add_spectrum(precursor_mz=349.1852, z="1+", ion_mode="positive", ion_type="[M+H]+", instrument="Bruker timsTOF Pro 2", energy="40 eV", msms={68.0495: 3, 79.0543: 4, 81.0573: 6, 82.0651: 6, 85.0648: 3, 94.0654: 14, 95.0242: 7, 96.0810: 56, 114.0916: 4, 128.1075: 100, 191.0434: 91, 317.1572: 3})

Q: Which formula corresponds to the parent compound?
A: C15H23F3N4O2
Q: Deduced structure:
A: COC1CC(CN(C)C(=O)c2cnn(CCC(F)(F)F)c2)N(C)C1
